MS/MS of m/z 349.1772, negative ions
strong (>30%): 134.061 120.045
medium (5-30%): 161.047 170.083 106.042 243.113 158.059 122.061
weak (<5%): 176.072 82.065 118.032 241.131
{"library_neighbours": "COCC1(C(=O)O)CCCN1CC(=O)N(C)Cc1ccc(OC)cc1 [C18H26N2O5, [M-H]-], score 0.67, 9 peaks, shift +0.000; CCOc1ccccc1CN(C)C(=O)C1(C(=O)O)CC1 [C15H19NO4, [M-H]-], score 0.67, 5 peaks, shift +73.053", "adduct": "[M-H]-", "formula": "C18H26N2O5", "smiles": "COc1ccccc1CN(C)C(=O)CN1CCCC1(COC)C(=O)O", "instrument": "Bruker timsTOF Pro 2", "collision_energy": "40 eV", "ccs": "181.2"}
